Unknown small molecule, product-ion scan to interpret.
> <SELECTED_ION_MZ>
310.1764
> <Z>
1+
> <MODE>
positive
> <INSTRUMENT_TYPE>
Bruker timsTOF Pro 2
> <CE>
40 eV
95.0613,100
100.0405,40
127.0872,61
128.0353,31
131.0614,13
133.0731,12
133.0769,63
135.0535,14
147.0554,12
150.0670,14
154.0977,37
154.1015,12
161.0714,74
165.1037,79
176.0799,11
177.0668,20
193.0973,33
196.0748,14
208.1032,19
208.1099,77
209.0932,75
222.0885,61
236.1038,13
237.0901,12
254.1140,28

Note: [M+H]+ assumed; M = 310.1764 - 1.0073 = 309.1691 Da.
Mass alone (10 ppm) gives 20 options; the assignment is C15H23N3O4, error +0.9 ppm, RDBE 6.
How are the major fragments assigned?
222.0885 C10H12N3O3+, loss of C5H12O
209.0932 C10H13N2O3+, loss of C5H11NO
208.1099 C10H14N3O2+, loss of C5H10O2
165.1037 C9H13N2O+, loss of C6H11NO3
161.0714 C9H9N2O+, loss of C6H15NO3
133.0769 C8H9N2+, loss of C7H15NO4
127.0872 C6H11N2O+, loss of C9H13NO3
100.0405 C4H6NO2+, loss of C11H18N2O2
95.0613 C5H7N2+, loss of C10H17NO4
Proposed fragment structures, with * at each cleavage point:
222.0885 *CCn1cc(C2C(C(=O)O)CC(=O)N2*)cn1
209.0932 *CC(C(=O)O)C(*)c1cnn(CCOC)c1
208.1099 *C1CC(=O)N(*)C1c1cnn(CCOC)c1
127.0872 *c1cnn(CCOC)c1
What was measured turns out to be COCCn1cc(C2C(C(=O)O)CC(=O)N2C(C)(C)C)cn1, i.e. C15H23N3O4.
